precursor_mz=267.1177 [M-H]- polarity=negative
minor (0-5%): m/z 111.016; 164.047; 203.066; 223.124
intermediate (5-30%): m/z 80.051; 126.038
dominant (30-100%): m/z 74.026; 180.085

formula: C13H20N2O2S
fragments: 180.085 C10H14NS-; 80.051 C5H6N-; 74.026 C2H4NO2-
diagnostic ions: 74.026 = glycinate
name: 2-{3-[4-(propan-2-yl)-1,3-thiazol-2-yl]piperidin-1-yl}acetic acid
smiles: c1(C(C)C)csc(C2CCCN(CC(=O)O)C2)n1
instrument: Bruker timsTOF Pro 2
collision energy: 40 eV
ccs: 174.8
